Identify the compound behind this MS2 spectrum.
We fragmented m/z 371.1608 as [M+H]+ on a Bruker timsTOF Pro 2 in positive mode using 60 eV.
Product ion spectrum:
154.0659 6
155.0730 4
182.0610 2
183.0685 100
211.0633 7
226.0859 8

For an [M+H]+ ion, the uncharged species has mass 371.1608 - 1.0073 = 370.1535 Da.
Accurate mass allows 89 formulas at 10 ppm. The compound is C20H22N2O5 (+1.8 ppm, 11 rings plus double bonds).
Formulas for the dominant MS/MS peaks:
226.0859 C14H12NO2+, loss of C6H11NO3
211.0633 C13H9NO2+, loss of C7H14NO3
183.0685 C12H9NO+, loss of C8H14NO4
155.0730 C11H9N+, loss of C9H14NO5
154.0659 C11H8N+, loss of C9H15NO5
Proposed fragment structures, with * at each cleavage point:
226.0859 *C(=O)c1ccccc1Nc1cccc(OC)c1
211.0633 *Oc1cccc(Nc2ccccc2C(*)=O)c1
183.0685 *Oc1cccc(Nc2ccccc2*)c1
Output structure COc1cccc(Nc2ccccc2C(=O)N2CCOC(CC(=O)O)C2)c1, formula C20H22N2O5.
